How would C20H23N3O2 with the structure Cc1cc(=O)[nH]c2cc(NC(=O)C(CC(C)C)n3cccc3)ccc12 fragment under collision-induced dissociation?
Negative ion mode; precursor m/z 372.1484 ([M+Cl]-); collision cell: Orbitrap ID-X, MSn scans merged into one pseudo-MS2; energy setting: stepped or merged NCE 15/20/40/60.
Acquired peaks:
ion at 66.0347, 0.09 C4H4N- | ion at 173.0722, 0.19 C10H9N2O- | ion at 199.0518, 0.06 C11H7N2O2- | ion at 336.1716, 1.00 C20H22N3O2-
